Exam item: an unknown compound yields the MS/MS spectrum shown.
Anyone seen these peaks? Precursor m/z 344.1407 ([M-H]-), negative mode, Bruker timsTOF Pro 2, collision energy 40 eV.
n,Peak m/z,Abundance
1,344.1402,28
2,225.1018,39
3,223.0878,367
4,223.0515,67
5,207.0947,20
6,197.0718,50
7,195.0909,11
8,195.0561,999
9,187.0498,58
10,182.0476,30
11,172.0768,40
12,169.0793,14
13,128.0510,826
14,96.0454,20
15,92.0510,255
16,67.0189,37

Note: [M-H]- assumed; M = 344.1407 + 1.0073 = 345.1480 Da.
Mass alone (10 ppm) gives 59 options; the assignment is C21H19N3O2, error +0.7 ppm, RDBE 14.
Explaining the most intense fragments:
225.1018 C14H13N2O-, loss of C7H5NO
223.0878 C14H11N2O-, loss of C7H7NO
223.0515 C13H7N2O2-, loss of C8H11N
197.0718 C12H9N2O-, loss of C9H9NO
195.0561 C12H7N2O-, loss of C9H11NO
187.0498 C10H7N2O2-, loss of C11H11N
172.0768 C11H10NO-, loss of C10H8N2O
128.0510 C9H6N-, loss of C12H12N2O2
92.0510 C6H6N-, loss of C15H12N2O2
Observed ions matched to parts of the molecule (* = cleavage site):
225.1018 *C1CCCN1C(=O)c1cccc2ncccc12
223.0878 *C1CCCN1C(=O)c1cccc2ncccc12
197.0718 *CCN(*)C(=O)c1cccc2ncccc12
195.0561 *CCN(*)C(=O)c1cccc2ncccc12
So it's O=C(Nc1ccccc1)C1CCCN1C(=O)c1cccc2ncccc12, which fits C21H19N3O2.
